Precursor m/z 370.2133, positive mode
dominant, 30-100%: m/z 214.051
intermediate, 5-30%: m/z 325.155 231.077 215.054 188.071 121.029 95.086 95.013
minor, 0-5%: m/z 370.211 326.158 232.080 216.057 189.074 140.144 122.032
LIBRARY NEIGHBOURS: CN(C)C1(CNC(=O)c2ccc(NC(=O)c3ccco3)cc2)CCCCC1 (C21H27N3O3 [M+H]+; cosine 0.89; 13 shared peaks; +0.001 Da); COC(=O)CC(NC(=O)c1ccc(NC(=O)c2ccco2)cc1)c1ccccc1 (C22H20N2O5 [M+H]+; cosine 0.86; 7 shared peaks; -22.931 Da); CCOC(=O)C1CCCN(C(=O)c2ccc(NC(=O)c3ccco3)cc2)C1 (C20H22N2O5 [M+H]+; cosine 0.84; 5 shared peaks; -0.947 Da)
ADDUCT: [M+H]+
FORMULA: C21H27N3O3
NEUTRAL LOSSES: C2H7N (dimethylamine or ethylamine) to 325.155
NAME: N-{4-[({1-[(dimethylamino)methyl]cyclopentyl}methyl)carbamoyl]phenyl}furan-2-carboxamide
SMILES: CN(C)CC1(CNC(=O)c2ccc(NC(=O)c3ccco3)cc2)CCCC1
INSTRUMENT: Bruker timsTOF Pro 2
COLLISION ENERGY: 40 eV
CCS: 199.6
